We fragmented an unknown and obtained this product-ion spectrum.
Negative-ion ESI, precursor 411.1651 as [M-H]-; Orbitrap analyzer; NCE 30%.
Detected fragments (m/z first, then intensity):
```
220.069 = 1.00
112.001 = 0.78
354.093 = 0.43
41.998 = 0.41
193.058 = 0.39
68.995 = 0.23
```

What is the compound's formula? C19H23F3N4O3. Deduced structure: CCCCOc1ccc(NC(=O)N2CCC(c3nnc(C(F)(F)F)o3)CC2)cc1.
